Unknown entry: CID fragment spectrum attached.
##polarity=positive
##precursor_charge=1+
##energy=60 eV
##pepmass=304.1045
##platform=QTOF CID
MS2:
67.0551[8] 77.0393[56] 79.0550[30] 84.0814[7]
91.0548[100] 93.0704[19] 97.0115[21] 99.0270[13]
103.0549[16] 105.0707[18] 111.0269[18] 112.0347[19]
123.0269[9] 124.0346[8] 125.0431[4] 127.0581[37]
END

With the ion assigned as [M+H]+, the free molecule has mass 304.1045 - 1.0073 = 303.0972.
The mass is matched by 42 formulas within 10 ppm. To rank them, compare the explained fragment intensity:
C13H21NO3S2 +3.1 ppm, 100%
C11H18FN5S2 -5.1 ppm, 100%
C8H13F4N5O3 +5.8 ppm, 100%
Although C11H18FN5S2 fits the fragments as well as C13H21NO3S2 does, the formula is C13H21NO3S2 (+3.1 ppm, RDBE 4).
Fragment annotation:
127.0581 C7H11S+, loss of C6H11NO3S
125.0431 C7H9S+, loss of C6H13NO3S
124.0346 C7H8S+, loss of C6H14NO3S
123.0269 C7H7S+, loss of C6H15NO3S
84.0814 C5H10N+, loss of C8H12O3S2
67.0551 C5H7+, loss of C8H15NO3S2
Identified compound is 5-tert-butyl-N-[(3R)-oxan-3-yl]thiophene-2-sulfonamide; C13H21NO3S2; CC(C)(C)c1ccc(S(=O)(=O)NC2CCCOC2)s1
